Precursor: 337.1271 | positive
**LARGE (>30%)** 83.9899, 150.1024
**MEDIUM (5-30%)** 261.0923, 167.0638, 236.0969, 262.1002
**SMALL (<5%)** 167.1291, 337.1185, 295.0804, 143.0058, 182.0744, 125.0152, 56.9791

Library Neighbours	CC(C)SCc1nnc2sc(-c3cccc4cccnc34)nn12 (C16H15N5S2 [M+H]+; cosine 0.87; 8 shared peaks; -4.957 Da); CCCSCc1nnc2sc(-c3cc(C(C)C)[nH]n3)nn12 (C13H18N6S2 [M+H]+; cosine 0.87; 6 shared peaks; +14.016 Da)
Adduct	[M+H]+
Formula	C14H20N6S2
Fragments	295.0804 C11H15N6S2+; 262.1002 C11H14N6S+; 261.0923 C11H13N6S+
Smiles	CC(C)Cc1cc(-c2nn3c(CSC(C)C)nnc3s2)n[nH]1
Instrument	Orbitrap ID-X
Collision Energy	45% (normalized)
